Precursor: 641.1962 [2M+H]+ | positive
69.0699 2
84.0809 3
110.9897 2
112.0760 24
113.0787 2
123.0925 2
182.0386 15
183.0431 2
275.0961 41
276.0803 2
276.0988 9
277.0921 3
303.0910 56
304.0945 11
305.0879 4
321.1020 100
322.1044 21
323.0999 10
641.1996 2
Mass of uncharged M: 320.0943
Formula: C14H16N4O3S
Note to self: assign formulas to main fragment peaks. 303.0910 C14H15N4O2S+; 275.0961 C13H15N4OS+; 182.0386 C7H8N3OS+; 112.0760 C6H10NO+
Contained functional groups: amide, lactam, thiophene
Tentative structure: O=C1CCCCC(C(=O)NCc2noc(-c3cccs3)n2)N1
MS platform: Bruker timsTOF Pro 2
Collision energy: 20/40/60 eV combined
Collision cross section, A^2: 234.2
